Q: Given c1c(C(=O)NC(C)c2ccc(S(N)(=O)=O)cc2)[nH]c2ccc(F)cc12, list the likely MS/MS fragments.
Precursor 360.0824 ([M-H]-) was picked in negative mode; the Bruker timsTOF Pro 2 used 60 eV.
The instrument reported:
above 30% of base peak:
134.0413 [C8H5FN-], 118.0661 [C8H8N-], 120.0453, 114.0344
5-30%:
182.0281 [C8H8NO2S-], 79.9815 [H2NO2S-], 156.0122 [C6H6NO2S-], 133.0330, 281.0745 [C16H13N2OS-], 237.0845 [C15H10FN2-]
below 5%:
159.0357 [C9H4FN2-], 199.0549 [C8H11N2O2S-], 92.0510, 93.0356, 139.9932, 78.9735 [HNO2S-]
